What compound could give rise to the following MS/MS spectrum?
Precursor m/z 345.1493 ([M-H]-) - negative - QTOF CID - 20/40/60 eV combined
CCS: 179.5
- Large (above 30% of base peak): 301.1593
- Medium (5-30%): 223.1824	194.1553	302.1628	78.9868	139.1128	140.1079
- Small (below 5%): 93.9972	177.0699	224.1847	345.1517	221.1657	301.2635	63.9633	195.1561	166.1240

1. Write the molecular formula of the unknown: C15H26N2O5S
2. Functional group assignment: carboxylic acid; amide; sulfonamide; piperidine
3. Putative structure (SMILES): CS(=O)(=O)N1CCC(NC(=O)C2(C(=O)O)CCCCCC2)CC1
